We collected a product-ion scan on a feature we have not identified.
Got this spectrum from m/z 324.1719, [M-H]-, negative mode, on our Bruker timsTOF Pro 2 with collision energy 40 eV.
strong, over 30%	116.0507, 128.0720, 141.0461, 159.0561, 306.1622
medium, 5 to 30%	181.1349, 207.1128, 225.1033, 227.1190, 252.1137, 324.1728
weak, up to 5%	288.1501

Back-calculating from [M-H]-, 324.1719 + 1.0073 yields a neutral mass of 325.1792 Da.
Neutral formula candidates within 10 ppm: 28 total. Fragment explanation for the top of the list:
C19H23N3O2 +0.5 ppm, 99%
C17H28NO3P -4.6 ppm, 83%
C12H20FN9O +5.2 ppm, 77%
Peak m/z 207.1128 is consistent with C11H15N2O2-, a subformula of C19H23N3O2 but not of C17H28NO3P.
Looks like C19H23N3O2 is the answer: fragments fit, +0.5 ppm, RDBE 10.
Going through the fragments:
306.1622 C19H20N3O-, loss of water (H2O)
252.1137 C15H14N3O-, loss of C4H8O
227.1190 C14H15N2O-, loss of C5H7NO
225.1033 C14H13N2O-, loss of C5H9NO
207.1128 C11H15N2O2-, loss of C8H7N
181.1349 C10H17N2O-, loss of C9H5NO
159.0561 C9H7N2O-, loss of C10H15NO
141.0461 C9H5N2-, loss of C10H17NO2
116.0507 C8H6N-, loss of C11H16N2O2
Substructures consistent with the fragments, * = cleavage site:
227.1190 *C1(NC(=O)c2cccc3cc[nH]c23)CCCC1
225.1033 *C1(NC(=O)c2cccc3cc[nH]c23)CCCC1
207.1128 *C(=O)NC1(C(=O)NCC2CC2)CCCC1
181.1349 *NC1(C(=O)NCC2CC2)CCCC1
Everything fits O=C(NC1(C(=O)NCC2CC2)CCCC1)c1cccc2cc[nH]c12, a C19H23N3O2 molecule.
